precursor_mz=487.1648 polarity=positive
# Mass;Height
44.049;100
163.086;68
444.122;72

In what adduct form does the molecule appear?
[M+H]+
What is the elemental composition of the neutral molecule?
C26H23ClN6O2
Note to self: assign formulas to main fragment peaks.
444.122 C24H19ClN5O2+, 44.049 C2H6N+
Going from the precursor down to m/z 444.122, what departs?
C2H5N
Chemical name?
Wander
Propose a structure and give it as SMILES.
O=C(Nc1ccc(C2=NCCN2)cc1)c1ccc(C(=O)Nc2ccc(C3=NCCN3)cc2)c(Cl)c1
MS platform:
Orbitrap ID-X
Which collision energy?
45% (normalized)
